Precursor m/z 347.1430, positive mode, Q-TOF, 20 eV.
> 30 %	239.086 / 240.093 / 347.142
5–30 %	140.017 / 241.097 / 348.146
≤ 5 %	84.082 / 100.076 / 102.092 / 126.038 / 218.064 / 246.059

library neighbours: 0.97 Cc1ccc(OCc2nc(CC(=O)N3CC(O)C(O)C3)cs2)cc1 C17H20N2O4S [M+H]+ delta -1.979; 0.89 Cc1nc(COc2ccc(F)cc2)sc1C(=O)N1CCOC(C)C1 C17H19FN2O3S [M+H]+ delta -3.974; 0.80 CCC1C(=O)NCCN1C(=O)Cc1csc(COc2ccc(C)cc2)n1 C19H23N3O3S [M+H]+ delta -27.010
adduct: [M+H]+
neutral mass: 346.1351
formula: C18H22N2O3S
fragments: 240.093 C11H16N2O2S+; 239.086 C11H15N2O2S+; 140.017 C6H6NOS+
name: 1-(3-ethyl-3-hydroxyazetidin-1-yl)-2-{2-[(4-methylphenoxy)methyl]-1,3-thiazol-4-yl}ethan-1-one
smiles: O(Cc1nc(CC(=O)N2CC(O)(CC)C2)cs1)c1ccc(C)cc1
